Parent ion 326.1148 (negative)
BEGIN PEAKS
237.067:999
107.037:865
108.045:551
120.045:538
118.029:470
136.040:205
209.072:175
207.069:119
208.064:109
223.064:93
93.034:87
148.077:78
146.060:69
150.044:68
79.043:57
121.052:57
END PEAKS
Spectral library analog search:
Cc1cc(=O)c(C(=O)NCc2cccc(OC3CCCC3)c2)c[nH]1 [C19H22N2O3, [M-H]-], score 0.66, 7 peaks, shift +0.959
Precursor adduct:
[M-H]-
Candidate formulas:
C17H17N3O4 (+0.5 ppm), C9H21N5O6S (+2.5 ppm), C10H14F5N7 (-3.1 ppm), C16H20F2NO2P (+6.4 ppm), C14H21N3O4S (-9.8 ppm); 53 CHNOPSFCl formulas within 10 ppm
Formula:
C17H17N3O4
SMILES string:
Cc1cc(=O)c(C(=O)N(Cc2ccc([N+](=O)[O-])cc2)C2CC2)c[nH]1
Instrument:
Bruker timsTOF Pro 2
CE:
60 eV
CCS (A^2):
177.1
